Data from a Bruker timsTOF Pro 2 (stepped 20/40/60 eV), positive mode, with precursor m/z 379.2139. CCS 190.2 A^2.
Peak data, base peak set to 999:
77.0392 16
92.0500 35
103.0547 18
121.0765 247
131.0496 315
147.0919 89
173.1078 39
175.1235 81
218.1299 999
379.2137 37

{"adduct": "[M+H]+", "neutral_mass": "378.2056", "precursor_ion": "C22H27N4O2+", "fragments": "218.1299 C12H16N3O+, 131.0496 C9H7O+, 121.0765 C7H9N2+", "formula": "C22H26N4O2", "rdbe": "12", "groups": "aniline nitrogen; urea; benzene ring; pyridine; piperidine; furan", "smiles": "Cc1ccc(N2CCC(NC(=O)N(C)Cc3cc4ccccc4o3)CC2)nc1"}
